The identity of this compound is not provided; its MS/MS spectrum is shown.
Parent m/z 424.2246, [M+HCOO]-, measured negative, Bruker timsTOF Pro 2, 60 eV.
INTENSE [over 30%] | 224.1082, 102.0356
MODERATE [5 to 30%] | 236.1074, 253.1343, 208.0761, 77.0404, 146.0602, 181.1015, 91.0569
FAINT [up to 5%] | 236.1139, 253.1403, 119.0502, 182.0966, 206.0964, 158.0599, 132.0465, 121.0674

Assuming [M+HCOO]-, subtracting the adduct gives 424.2246 - 44.9982 = 379.2264 Da for the neutral.
Accurate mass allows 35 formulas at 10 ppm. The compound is C23H29N3O2 (+1.1 ppm, 11 rings plus double bonds).
The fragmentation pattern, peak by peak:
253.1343 C16H17N2O-, loss of C8H13NO3
236.1074 C16H14NO-, loss of C8H16N2O3
224.1082 C15H14NO-, loss of C9H16N2O3
208.0761 C14H10NO-, loss of C10H20N2O3
146.0602 C9H8NO-, loss of C15H22N2O3
102.0356 C7H4N-, loss of C17H26N2O4
77.0404 C6H5-, loss of C18H25N3O4
Structural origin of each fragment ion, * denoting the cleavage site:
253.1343 *NCCC(=O)NC(c1ccccc1)c1ccccc1
236.1074 *CCC(=O)NC(c1ccccc1)c1ccccc1
224.1082 *CC(=O)NC(c1ccccc1)c1ccccc1
208.0761 *C(=O)NC(c1ccccc1)c1ccccc1
So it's O=C(CCNC(=O)NC1CCCCC1)NC(c1ccccc1)c1ccccc1, which fits C23H29N3O2.
